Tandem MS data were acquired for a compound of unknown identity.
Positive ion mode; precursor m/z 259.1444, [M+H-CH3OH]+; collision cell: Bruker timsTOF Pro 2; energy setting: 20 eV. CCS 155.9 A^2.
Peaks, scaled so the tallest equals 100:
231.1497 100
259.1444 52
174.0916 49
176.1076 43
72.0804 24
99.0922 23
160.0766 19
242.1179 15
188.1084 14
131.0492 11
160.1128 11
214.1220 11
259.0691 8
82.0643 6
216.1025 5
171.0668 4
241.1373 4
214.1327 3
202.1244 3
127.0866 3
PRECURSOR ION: C15H19N2O2+
FRAGMENTS: 231.1497 C14H19N2O+; 176.1076 C11H14NO+; 174.0916 C11H12NO+
FORMULA: C16H22N2O3
RDBE: 7
GROUPS: amide, lactam, methoxy, benzene ring
SMILES: C1CCNC(=O)C(C)N1C(=O)Cc1cccc(COC)c1
